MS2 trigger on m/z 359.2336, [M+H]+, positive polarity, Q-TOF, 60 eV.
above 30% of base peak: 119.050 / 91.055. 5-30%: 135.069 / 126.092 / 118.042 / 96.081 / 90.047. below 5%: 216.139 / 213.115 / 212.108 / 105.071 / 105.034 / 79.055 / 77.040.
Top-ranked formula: C21H30N2O3. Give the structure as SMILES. O=C(c1ccc(CN2CCC(CO)CC2)cc1)N1CCCC2COCC21.
